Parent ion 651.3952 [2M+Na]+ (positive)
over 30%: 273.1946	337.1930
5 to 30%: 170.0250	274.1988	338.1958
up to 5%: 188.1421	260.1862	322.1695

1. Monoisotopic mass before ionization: 314.2028
2. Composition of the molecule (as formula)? C16H30N2O2S
3. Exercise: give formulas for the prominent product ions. 273.1946 C15H26N2NaO+; 170.0250 C5H9NNaO2S+
4. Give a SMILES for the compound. CC(CS(C)=O)NC(=O)N1CCCC2(CCCCC2)CC1
5. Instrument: Bruker timsTOF Pro 2
6. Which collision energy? 60 eV
7. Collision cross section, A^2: 258.7
